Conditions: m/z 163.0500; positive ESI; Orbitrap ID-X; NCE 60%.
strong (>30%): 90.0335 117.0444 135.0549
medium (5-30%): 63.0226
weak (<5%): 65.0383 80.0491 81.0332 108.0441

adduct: [M+H]+
neutral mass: 162.0429
precursor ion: C8H7N2O2+
fragments: 135.0549 C7H7N2O+; 117.0444 C7H5N2+
neutral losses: CO (carbon monoxide) to 135.0549, CH2O2 (formic acid (or H2O + CO)) to 117.0444
formula: C8H6N2O2
rdbe: 7
groups: carboxylic acid; pyridine
name: 1H-pyrrolo[2,3-b]pyridine-6-carboxylic acid
smiles: c1cc2cc[nH]c2nc1C(=O)O
